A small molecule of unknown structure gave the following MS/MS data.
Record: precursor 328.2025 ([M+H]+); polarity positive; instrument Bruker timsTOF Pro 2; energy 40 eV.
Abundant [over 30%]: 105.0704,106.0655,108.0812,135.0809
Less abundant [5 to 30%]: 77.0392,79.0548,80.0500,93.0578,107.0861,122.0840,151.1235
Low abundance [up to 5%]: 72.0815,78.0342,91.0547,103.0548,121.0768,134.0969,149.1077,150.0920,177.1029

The [M+H]+ assignment implies a neutral mass of 328.2025 - 1.0073 = 327.1952 Da.
formula_candidates=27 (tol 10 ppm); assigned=C19H25N3O2; error=+1.7 ppm; rdbe=9
Going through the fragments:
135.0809 C9H11O+, loss of C10H15N3O
108.0812 C7H10N+, loss of C12H16N2O2
106.0655 C7H8N+, loss of C12H18N2O2
105.0704 C8H9+, loss of C11H17N3O2
80.0500 C5H6N+, loss of C14H20N2O2
Interpreted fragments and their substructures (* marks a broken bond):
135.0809 *Cc1ccc(C)cc1OC
108.0812 *C(C)c1cccnc1
106.0655 *C(C)c1cccnc1
105.0704 *Cc1ccc(C)cc1*
Our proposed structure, CCN(C(=O)NCc1ccc(C)cc1OC)C(C)c1cccnc1, matches the formula C19H25N3O2.
Stereoisomers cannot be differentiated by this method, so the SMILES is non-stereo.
